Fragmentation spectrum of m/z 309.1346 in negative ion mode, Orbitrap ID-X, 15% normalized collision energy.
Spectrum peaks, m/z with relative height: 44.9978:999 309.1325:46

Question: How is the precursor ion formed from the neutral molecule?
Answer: [M+HCOO]-
Question: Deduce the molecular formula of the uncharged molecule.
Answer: C15H20O4
Question: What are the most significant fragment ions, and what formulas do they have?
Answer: 44.9978 CHO2-
Question: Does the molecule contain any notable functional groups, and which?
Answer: lactone; alcohol
Question: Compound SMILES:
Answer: C=C1C(=O)OC2C1C(O)CC1(C)C(O)CC=C(C)C21
Question: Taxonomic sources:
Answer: Anthemis carpatica
